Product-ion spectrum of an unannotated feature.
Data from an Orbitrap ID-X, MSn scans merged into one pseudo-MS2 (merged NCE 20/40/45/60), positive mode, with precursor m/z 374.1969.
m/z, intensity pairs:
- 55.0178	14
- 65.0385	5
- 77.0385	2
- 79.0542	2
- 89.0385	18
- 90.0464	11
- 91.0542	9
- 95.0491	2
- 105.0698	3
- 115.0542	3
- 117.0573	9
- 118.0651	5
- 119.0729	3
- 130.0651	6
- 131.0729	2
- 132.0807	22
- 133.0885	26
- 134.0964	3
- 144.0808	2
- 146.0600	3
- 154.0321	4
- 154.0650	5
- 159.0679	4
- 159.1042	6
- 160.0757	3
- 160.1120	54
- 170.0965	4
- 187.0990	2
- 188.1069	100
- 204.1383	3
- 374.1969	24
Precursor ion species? [M+H]+. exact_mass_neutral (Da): 373.1903. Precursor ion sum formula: C22H24N5O+. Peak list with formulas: 188.1069 C12H14NO+, 160.1120 C11H14N+, 133.0885 C9H11N+, 132.0807 C9H10N+, 117.0573 C8H7N+, 90.0464 C7H6+, 89.0385 C7H5+, 55.0178 C3H3O+. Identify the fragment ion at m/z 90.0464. C7H6+. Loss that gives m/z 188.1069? C10H10N4. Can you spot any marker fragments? 91.0542 = benzyl/tropylium. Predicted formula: C22H23N5O. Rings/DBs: 14. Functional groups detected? lactam; benzene ring; pyridine; pyrimidine. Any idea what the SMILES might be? Cc1nc(NCc2cccc(N3CCCCC3=O)c2)cc(-c2ccccn2)n1.
